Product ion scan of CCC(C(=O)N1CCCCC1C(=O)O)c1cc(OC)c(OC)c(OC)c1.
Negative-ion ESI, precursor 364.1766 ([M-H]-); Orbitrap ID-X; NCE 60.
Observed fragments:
Big peaks (above 30% of base peak): 128.0710
Mid-size peaks (5-30%): 219.0891, 234.1127, 275.1156, 290.1388
Small peaks (below 5%): 178.0496, 204.0660, 246.0755, 260.0918, 284.1646
